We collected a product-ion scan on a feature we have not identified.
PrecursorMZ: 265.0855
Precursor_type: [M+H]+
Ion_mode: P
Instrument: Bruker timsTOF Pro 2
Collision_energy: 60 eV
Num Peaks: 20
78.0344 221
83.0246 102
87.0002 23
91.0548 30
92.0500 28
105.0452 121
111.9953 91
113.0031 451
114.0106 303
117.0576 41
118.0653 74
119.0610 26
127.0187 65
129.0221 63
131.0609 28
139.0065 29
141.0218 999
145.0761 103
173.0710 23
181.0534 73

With [M+H]+ as the ion type, we get M = 265.0855 - 1.0073 = 264.0782.
Of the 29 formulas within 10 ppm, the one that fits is C12H13ClN4O (+1.6 ppm, RDBE 8).
Major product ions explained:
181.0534 C9H10ClN2+, loss of C3H4N2O
145.0761 C9H9N2+, loss of C3H5ClN2O
141.0218 C6H6ClN2+, loss of C6H8N2O
118.0653 C8H8N+, loss of C4H6ClN3O
114.0106 C5H5ClN+, loss of C7H9N3O
111.9953 C5H3ClN+, loss of C7H11N3O
105.0452 C6H5N2+, loss of C6H9ClN2O
83.0246 C3H3N2O+, loss of C9H11ClN2
78.0344 C5H4N+, loss of C7H10ClN3O
Parts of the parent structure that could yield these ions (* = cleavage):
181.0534 *C1CCN(c2ccncc2Cl)C1
145.0761 *c1cnccc1N1CCC(*)C1
114.0106 *c1ccncc1Cl
111.9953 *c1ccncc1Cl
Taken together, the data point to Cc1noc(C2CCN(c3ccncc3Cl)C2)n1 (C12H13ClN4O).
